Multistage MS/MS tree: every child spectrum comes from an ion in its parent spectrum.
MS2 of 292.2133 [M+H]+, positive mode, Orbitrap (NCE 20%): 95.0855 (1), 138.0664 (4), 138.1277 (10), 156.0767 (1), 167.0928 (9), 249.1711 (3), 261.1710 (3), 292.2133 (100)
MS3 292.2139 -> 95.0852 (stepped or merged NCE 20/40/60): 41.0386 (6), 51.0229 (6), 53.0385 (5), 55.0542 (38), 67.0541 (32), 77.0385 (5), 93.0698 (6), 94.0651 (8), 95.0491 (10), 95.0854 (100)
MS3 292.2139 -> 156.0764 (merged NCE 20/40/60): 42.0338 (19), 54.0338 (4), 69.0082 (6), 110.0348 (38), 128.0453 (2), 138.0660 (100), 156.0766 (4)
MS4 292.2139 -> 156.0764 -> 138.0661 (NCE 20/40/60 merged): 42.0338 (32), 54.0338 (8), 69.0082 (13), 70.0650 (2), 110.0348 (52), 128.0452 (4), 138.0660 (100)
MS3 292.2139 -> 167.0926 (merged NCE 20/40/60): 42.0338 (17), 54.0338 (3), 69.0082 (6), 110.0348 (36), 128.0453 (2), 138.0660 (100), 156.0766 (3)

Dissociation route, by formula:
C15H26N5O+ -(C8H15N5O)-> C7H11+
C15H26N5O+ -(C8H15N)-> C7H11N4O+
Formula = C15H25N5O
Smiles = CN1CCCC12CCN(C(=O)c1nn(CC)nc1C)CC2
